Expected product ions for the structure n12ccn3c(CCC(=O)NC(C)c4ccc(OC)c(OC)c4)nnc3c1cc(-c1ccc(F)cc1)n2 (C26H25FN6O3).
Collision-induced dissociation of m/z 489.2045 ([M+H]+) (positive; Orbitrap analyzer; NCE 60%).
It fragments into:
strong (>30%): 150.068 165.091 [C10H13O2+]
medium (5-30%): 105.070 [C8H9+] 133.065 [C9H9O+] 134.073 266.084 [C14H9FN5+]
weak (<5%): 79.054 [C6H7+] 103.054 [C8H7+] 135.044 [C8H7O2+] 135.080 [C9H11O+] 308.095 [C16H11FN5O+]
